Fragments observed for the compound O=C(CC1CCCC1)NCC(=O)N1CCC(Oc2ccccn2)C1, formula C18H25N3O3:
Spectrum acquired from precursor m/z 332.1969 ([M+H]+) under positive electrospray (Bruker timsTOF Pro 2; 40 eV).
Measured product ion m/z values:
Strong: 70.0658 [C4H8N+],83.0862 [C6H11+],96.0446 [C5H6NO+],111.0808 [C7H11O+],127.0870 [C6H11N2O+],136.0761 [C8H10NO+],165.1031 [C9H13N2O+] | Medium: 148.0761 [C9H10NO+]
Ion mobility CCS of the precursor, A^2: 176.5
